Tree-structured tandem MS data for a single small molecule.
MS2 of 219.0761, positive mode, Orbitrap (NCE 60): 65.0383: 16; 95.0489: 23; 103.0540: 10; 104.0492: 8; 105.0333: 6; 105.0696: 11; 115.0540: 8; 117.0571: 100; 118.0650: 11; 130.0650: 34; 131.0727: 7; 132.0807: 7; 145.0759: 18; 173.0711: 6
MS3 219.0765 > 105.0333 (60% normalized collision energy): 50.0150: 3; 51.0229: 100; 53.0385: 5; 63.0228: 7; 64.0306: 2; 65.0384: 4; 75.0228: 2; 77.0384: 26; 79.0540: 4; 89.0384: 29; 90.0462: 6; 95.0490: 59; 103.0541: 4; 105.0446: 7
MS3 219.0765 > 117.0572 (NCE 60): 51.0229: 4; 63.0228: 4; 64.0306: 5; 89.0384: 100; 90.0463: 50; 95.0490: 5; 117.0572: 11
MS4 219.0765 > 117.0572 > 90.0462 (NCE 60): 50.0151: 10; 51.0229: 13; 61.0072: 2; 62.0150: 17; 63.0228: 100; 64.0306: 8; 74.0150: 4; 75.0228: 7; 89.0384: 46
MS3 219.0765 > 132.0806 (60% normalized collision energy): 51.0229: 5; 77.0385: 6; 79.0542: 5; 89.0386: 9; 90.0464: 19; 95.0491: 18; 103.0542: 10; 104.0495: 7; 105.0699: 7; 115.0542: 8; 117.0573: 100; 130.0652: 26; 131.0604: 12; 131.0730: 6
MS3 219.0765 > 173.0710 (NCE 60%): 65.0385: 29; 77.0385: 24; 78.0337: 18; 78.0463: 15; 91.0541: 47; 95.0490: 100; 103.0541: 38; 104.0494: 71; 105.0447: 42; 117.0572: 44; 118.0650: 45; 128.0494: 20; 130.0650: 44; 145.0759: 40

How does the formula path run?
C11H11N2O3+ -(C4H6N2O2)-> C7H5O+
C11H11N2O3+ -(CH2O2)-> C10H9N2O+
{"adduct": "[M+H]+", "formula": "C11H10N2O3", "smiles": "c1cc(-n2c(C)c[nH]c2=O)ccc1C(=O)O", "name": "4-(5-methyl-2-oxo-2,3-dihydro-1H-imidazol-1-yl)benzoic acid"}
